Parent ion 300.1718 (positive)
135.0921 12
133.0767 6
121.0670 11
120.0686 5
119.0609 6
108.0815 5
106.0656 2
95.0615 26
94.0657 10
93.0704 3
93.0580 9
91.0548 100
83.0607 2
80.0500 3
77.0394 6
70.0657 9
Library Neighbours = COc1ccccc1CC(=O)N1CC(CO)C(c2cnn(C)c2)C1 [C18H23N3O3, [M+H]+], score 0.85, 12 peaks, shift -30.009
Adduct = [M+H]+
Formula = C17H21N3O2
Precursor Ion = C17H22N3O2+
Diagnostic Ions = 91.0548 = benzyl/tropylium; 77.0394 = phenyl; 70.0657 = pyrrolinium (proline/pyrrolidine immonium)
Smiles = COc1ccccc1CC(=O)N1CCCC1c1cnn(C)c1
Name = 2-(2-methoxyphenyl)-1-[2-(1-methyl-1H-pyrazol-4-yl)pyrrolidin-1-yl]ethan-1-one
Instrument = Bruker timsTOF Pro 2
Collision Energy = 60 eV
Ccs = 167.0
